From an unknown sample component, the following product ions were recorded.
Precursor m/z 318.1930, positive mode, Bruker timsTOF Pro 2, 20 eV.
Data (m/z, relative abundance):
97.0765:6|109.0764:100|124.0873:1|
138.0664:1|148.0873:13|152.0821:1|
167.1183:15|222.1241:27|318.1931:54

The [M+H]+ assignment implies a neutral mass of 318.1930 - 1.0073 = 317.1857 Da.
Accurate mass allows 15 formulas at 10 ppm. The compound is C16H23N5O2 (+1.7 ppm, 8 rings plus double bonds).
Assigned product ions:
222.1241 C11H16N3O2+, loss of C5H8N2
167.1183 C9H15N2O+, loss of C7H9N3O
148.0873 C8H10N3+, loss of C8H14N2O2
109.0764 C6H9N2+, loss of C10H15N3O2
97.0765 C5H9N2+, loss of C11H15N3O2
The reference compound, Cc1c(CNC(=O)C2CCCOC2c2ccnn2C)cnn1C, has the formula C16H23N5O2.
